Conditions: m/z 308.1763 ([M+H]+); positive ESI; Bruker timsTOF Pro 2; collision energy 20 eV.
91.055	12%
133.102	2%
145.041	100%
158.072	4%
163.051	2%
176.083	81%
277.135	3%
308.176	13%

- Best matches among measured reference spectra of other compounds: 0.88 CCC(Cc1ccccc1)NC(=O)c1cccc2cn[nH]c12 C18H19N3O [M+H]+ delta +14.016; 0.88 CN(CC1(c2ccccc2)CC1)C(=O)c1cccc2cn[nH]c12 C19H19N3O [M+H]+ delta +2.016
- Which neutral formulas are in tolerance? C19H21N3O (+1.8 ppm), C9H19F2N9O (+3.1 ppm), C9H22FN9S (-4.1 ppm), C12H26N3O4P (+9.5 ppm); 17 CHNOPSFCl formulas within 10 ppm
- What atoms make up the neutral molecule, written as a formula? C19H21N3O
- What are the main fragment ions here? 176.083 C9H10N3O+; 158.072 C9H8N3+; 145.041 C8H5N2O+; 91.055 C7H7+
- Do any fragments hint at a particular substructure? 91.055 = benzyl/tropylium
- Translate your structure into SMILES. CCC(Cc1ccccc1)N(C)C(=O)c1cccc2cn[nH]c12
- Putative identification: N-methyl-N-(1-phenylbutan-2-yl)-1H-indazole-7-carboxamide
